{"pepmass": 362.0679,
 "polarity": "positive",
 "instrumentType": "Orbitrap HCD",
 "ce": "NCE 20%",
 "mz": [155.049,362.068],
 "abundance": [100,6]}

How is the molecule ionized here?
[M+H-H2O]+
Neutral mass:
379.0701
Identify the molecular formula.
C21H17NO2S2
Deduced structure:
O=C(NCC(O)(c1ccsc1)c1cccs1)c1cccc2ccccc12
